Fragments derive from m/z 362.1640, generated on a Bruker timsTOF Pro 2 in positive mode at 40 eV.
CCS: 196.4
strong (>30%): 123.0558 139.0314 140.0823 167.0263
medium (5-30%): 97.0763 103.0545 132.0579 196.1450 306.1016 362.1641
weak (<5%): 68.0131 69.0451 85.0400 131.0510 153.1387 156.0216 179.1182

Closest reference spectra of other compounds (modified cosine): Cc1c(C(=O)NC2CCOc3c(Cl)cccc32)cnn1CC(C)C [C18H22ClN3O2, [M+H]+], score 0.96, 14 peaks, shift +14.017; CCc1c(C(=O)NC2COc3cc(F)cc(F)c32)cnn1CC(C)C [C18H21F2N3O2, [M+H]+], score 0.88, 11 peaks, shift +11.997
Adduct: [M+H]+
Which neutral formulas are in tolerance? C11H22F3N5O5 (-1.6 ppm), C19H24ClN3O2 (+2.8 ppm), C10H23F3N7O2P (-9.9 ppm); 68 CHNOPSFCl formulas within 10 ppm
From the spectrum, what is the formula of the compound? C19H24ClN3O2
SMILES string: CCc1c(C(=O)NC2CCOc3c(Cl)cccc32)cnn1CC(C)C
Identity: N-(8-chloro-3,4-dihydro-2H-1-benzopyran-4-yl)-5-ethyl-1-(2-methylpropyl)-1H-pyrazole-4-carboxamide
